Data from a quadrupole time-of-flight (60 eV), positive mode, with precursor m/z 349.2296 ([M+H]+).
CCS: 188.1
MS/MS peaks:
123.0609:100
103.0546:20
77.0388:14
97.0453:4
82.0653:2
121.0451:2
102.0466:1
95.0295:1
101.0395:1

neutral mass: 348.2213
fragments: 123.0609 C8H8F+; 103.0546 C8H7+; 77.0388 C6H5+
diagnostic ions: 77.0388 = phenyl
formula: C20H29FN2O2
groups: amide, tertiary amine, benzene ring, piperidine, morpholine, aryl fluoride
smiles: Cc1cc(F)ccc1CN1CCC(C(=O)N2CC(C)OC(C)C2)CC1
name: 4-{1-[(4-fluoro-2-methylphenyl)methyl]piperidine-4-carbonyl}-2,6-dimethylmorpholine
